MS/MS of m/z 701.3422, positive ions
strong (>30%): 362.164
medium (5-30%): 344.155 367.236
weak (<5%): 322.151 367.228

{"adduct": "[2M+Na]+", "formula": "C17H23F2N3O2", "fragments": "362.164 C17H23F2N3NaO2+", "smiles": "CN(C)c1ccc(C(=O)N2CCCCC2C(=O)NCC(F)F)cc1", "instrument": "Bruker timsTOF Pro 2", "collision_energy": "60 eV", "ccs": "265.2"}
